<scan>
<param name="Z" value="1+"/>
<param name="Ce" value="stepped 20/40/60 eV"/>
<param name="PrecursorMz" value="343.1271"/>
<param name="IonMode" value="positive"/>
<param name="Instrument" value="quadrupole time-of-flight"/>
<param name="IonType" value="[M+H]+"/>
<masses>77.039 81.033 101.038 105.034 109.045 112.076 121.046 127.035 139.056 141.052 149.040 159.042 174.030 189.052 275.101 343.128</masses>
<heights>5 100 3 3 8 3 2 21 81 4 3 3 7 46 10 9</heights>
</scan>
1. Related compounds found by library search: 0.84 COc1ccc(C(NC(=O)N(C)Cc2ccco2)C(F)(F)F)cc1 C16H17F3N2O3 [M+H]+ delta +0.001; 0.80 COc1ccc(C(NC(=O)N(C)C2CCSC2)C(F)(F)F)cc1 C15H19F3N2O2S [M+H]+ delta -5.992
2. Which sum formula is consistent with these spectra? C16H17F3N2O3
3. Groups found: methoxy, urea, benzene ring, furan, aryl fluoride
4. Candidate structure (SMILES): COc1ccc(C(NC(=O)N(C)Cc2ccco2)C(F)F)cc1F
5. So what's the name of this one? 1-[2,2-difluoro-1-(3-fluoro-4-methoxyphenyl)ethyl]-3-[(furan-2-yl)methyl]-3-methylurea
